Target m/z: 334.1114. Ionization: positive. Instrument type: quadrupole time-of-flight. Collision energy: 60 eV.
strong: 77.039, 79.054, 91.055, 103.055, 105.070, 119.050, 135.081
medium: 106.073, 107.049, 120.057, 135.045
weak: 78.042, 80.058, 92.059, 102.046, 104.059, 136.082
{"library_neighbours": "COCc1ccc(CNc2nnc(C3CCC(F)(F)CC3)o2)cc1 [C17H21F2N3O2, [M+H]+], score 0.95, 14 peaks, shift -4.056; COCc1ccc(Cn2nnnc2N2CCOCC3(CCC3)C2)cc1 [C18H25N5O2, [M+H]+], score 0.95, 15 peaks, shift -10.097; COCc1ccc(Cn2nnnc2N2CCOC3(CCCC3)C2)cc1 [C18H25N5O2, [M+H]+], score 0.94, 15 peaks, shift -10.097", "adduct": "[M+H]+", "formula": "C17H19NO4S", "smiles": "COc1ccccc1CCNS(=O)(=O)c1ccc2c(c1)CCO2"}
